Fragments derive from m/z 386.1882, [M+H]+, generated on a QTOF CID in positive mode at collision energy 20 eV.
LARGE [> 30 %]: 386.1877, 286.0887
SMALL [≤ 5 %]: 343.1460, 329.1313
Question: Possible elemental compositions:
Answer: C21H24FN3O3 (+2.0 ppm), C17H33Cl2NO4 (+5.9 ppm), C21H27ClF3N (+6.5 ppm), C11H28FN9OS2 (-8.6 ppm); 74 CHNOPSFCl formulas within 10 ppm
Question: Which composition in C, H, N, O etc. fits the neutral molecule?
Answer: C21H24FN3O3
Question: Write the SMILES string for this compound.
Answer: CN1CCN(C(=O)c2ccc(CNC(=O)COc3ccc(F)cc3)cc2)CC1
